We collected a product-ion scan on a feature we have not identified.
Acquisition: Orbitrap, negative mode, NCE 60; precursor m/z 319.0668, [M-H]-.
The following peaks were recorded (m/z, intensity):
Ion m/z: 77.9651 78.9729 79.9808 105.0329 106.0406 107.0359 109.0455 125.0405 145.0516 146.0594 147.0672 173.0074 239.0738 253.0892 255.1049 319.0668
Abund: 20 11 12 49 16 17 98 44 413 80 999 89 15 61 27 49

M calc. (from [M-H]-): 319.0668 + 1.0073 = 320.0741 Da
formula_candidates=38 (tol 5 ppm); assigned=C14H13FN4O2S; error=-0.8 ppm; rdbe=10
So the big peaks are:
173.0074 C7H6FO2S-, loss of C7H6N4
147.0672 C7H7N4-, loss of C7H5FO2S
146.0594 C7H6N4-, loss of C7H6FO2S
145.0516 C7H5N4-, loss of C7H7FO2S
109.0455 C7H6F-, loss of C7H6N4O2S
Bond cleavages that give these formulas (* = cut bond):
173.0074 *S(=O)(=O)c1ccc(F)c(C)c1
147.0672 *Nc1cccn2nc(C)nc12
146.0594 *Nc1cccn2nc(C)nc12
145.0516 *Nc1cccn2nc(C)nc12
It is 4-FLUORO-3-METHYL-N-{2-METHYL-[1,2,4]TRIAZOLO[1,5-A]PYRIDIN-8-YL}BENZENE-1-SULFONAMIDE, C14H13FN4O2S; SMILES string Cc1nc2c(NS(=O)(=O)c3ccc(F)c(C)c3)cccn2n1.
